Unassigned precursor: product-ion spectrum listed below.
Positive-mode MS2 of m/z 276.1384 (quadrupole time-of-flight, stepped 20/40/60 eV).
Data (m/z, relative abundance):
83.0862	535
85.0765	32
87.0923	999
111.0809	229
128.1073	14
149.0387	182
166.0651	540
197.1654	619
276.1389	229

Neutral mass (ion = [M+H]+): 276.1384 - 1.0073 = 275.1311 Da.
Tolerance 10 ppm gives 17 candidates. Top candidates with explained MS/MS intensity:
C9H15F2N7O +1.8 ppm, 80%
C11H21N3O3S +2.8 ppm, 100%
C9H18FN7S -6.2 ppm, 94%
The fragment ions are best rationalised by C11H21N3O3S (delta +2.8 ppm, RDBE 3).
Top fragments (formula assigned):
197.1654 C11H21N2O+, loss of HNO2S
166.0651 C4H12N3O2S+, loss of C7H10O
111.0809 C7H11O+, loss of C4H11N3O2S
87.0923 C4H11N2+, loss of C7H11NO3S
83.0862 C6H11+, loss of C5H11N3O3S
Cleavage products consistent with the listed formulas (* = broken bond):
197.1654 *N1CCN(C(=O)CC2CCCC2)CC1
166.0651 *N1CCN(S(N)(=O)=O)CC1
111.0809 *C(=O)CC1CCCC1
87.0923 *N1CCN(*)CC1
Hence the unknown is NS(=O)(=O)N1CCN(C(=O)CC2CCCC2)CC1, corresponding to C11H21N3O3S.
